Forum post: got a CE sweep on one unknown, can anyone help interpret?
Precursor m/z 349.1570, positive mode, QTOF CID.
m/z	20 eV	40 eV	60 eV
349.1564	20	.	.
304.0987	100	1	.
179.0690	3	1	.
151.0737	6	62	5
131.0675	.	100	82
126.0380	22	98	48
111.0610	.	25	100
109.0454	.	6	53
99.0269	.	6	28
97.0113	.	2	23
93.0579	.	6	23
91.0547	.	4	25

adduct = [M+H]+
fragments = 304.0987 C14H17F3NOS+, 151.0737 C7H10F3+, 131.0675 C7H9F2+, 91.0547 C7H7+
formula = C16H23F3N2OS
smiles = CN(C)C(CNC(=O)C1CCCC(C(F)(F)F)C1)c1ccsc1
